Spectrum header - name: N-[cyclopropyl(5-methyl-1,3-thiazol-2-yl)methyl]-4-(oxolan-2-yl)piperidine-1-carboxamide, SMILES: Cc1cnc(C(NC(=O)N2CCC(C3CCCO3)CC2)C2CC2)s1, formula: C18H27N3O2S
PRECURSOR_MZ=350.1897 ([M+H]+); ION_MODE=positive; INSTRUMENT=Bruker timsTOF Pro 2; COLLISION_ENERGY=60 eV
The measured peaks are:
71.049/2.1 73.011/7.5 80.049/3.2 85.010/2.7 91.054/3.9 104.050/3.4 108.081/2.8 112.022/27.1 117.058/2.6 118.065/7.4 119.073/6.8 136.021/7.2 137.030/100.0 139.027/5.3 150.038/76.6 152.053/69.0 154.050/3.5 156.139/8.9
CCS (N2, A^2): 188.9
